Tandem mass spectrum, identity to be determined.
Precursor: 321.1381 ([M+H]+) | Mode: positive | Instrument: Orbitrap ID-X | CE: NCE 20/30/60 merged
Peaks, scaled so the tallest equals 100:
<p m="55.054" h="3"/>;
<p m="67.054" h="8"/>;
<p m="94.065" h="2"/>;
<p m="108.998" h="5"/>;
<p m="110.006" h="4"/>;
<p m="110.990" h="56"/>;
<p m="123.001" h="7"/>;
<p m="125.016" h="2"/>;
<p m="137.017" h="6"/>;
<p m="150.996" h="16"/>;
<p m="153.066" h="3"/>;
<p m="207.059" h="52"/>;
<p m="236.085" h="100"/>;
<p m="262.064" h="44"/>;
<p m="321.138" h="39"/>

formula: C15H20N4O2S
smiles: c1ccsc1-c1nnc(C2CCCN(C(=O)NC(C)C)C2)o1
